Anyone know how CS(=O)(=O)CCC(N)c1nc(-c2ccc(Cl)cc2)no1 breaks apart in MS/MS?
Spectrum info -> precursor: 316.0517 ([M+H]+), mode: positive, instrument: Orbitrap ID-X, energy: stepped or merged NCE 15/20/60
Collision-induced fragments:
| mz | Int. % |
| :--- | :--- |
| 56.0492 | 100 |
| 136.0423 | 43 |
| 139.0056 | 3 |
| 153.0213 | 7 |
| 181.0162 | 2 |
| 316.0519 | 20 |
